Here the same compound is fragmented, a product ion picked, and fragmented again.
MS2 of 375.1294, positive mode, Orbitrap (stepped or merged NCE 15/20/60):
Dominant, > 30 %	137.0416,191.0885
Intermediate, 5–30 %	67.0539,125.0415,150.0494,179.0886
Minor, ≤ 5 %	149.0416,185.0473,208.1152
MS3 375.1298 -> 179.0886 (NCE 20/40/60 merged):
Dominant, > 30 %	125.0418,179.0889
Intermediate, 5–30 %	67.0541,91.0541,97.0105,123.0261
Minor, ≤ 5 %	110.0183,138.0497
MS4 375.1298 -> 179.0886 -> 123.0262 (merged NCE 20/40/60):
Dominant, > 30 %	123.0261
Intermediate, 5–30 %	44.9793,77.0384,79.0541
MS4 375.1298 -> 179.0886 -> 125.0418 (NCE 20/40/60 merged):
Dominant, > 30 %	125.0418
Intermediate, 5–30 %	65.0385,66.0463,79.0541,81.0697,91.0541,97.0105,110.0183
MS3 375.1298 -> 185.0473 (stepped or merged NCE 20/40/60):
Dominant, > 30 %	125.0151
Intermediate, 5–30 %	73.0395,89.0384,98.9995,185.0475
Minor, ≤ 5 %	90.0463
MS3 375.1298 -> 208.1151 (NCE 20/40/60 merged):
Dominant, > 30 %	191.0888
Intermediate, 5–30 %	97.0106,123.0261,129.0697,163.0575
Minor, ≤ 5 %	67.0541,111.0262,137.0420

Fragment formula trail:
C20H24ClN2OS+ -(C9H9ClN2O)-> C11H15S+ -(C4H8)-> C7H7S+
C20H24ClN2OS+ -(C9H9ClN2O)-> C11H15S+ -(C4H6)-> C7H9S+
C20H24ClN2OS+ -(C12H14S)-> C8H10ClN2O+
C20H24ClN2OS+ -(C8H6ClNO)-> C12H18NS+
Q: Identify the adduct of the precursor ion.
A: [M+H-H2O]+
Q: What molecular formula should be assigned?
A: C20H25ClN2O2S
Q: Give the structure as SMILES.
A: CC(O)c1ccc(C2(CNC(=O)NCc3ccc(Cl)cc3)CCCC2)s1
